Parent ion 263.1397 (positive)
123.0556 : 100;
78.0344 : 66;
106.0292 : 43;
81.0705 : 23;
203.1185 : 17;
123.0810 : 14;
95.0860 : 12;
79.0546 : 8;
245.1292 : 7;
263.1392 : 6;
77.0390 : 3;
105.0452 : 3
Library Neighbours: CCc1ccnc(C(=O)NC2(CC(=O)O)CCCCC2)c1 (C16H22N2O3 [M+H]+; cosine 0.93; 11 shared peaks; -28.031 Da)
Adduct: [M+H]+
Formula: C14H18N2O3
Fragments: 203.1185 C12H15N2O+; 123.0810 C8H11O+; 123.0556 C6H7N2O+; 106.0292 C6H4NO+; 95.0860 C7H11+; 81.0705 C6H9+; 79.0546 C6H7+; 78.0344 C5H4N+
Neutral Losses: C2H4O2 (acetic acid) to 203.1185
Smiles: O=C(O)CC1(NC(=O)c2ccccn2)CCCCC1
Instrument: Bruker timsTOF Pro 2
Collision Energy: stepped 20/40/60 eV
Ccs: 158.6
